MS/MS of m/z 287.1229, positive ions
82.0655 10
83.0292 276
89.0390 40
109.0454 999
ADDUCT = [M+H]+
NEUTRAL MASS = 286.1151
CANDIDATE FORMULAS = C13H19FN2O2S (+1.7 ppm), C10H20F2N2O3S (-2.3 ppm), C12H21ClF2O3 (+3.1 ppm), C18H16F2O (-4.5 ppm), C9H19FN2O7 (-7.0 ppm); 30 CHNOPSFCl formulas within 10 ppm
FORMULA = C13H19FN2O2S
PRECURSOR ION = C13H20FN2O2S+
NAME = N-{1-[(2-fluorophenyl)methyl]piperidin-4-yl}methanesulfonamide
SMILES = CS(=O)(=O)NC1CCN(Cc2ccccc2F)CC1
INSTRUMENT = Bruker timsTOF Pro 2
COLLISION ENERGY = 60 eV
CCS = 161.0
